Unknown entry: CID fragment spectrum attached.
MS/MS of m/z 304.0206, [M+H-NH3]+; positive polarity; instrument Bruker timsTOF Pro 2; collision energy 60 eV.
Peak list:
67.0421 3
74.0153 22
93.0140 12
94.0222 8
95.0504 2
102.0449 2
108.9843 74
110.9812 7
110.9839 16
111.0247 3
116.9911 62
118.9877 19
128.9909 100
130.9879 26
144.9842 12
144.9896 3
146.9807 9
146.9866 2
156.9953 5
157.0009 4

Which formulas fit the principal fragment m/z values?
157.0009 C6H4FNOS+, 156.9953 C6H5O3S+, 128.9909 C6H3ClF+, 108.9843 C6H2Cl+, 94.0222 C6H3F+, 93.0140 C6H2F+, 74.0153 C6H2+, 67.0421 C4H5N+
For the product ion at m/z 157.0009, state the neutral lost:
C6H8ClO2
Neutral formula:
C12H14ClFN2O3S
What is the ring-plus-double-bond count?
6
Key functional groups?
amide, sulfonamide, benzene ring, aryl fluoride, aryl chloride
Molecular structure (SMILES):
c1(S(=O)(=O)NCC2(CC(N)=O)CC2)ccc(Cl)cc1F
